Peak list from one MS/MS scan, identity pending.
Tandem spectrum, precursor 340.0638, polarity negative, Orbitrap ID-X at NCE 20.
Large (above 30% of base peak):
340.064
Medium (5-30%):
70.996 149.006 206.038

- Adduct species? [M-H]-
- MolecularFormula: C18H15NO4S
- Which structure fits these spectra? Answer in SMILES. COC(=O)c1ccc(C(=O)NCc2cc(-c3ccoc3)cs2)cc1
